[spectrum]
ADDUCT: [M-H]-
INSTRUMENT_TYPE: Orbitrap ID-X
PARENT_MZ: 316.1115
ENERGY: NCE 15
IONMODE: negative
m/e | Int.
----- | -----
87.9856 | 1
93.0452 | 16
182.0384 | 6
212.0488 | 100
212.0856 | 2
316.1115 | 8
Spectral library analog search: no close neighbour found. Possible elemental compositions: C10H22Cl2FN5O (+0.7 ppm), C16H19N3O2S (-3.2 ppm), C10H18F3N3O5 (-3.4 ppm); 23 CHNOPSFCl formulas within 5 ppm. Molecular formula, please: C16H19N3O2S. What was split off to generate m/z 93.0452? C11H13NO2S. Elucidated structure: c1cccnc1N1CC(NS(=O)(=O)CCc2ccccc2)C1.
